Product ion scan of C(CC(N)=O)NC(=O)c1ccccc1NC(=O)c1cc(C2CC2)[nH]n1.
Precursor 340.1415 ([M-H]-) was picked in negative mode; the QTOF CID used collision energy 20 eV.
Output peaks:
232.073 3 C11H10N3O3-
251.094 100 C14H11N4O-
269.104 28 C14H13N4O2-
322.131 7 C17H16N5O2-
340.141 59 C17H18N5O3-
CCS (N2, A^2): 182.7
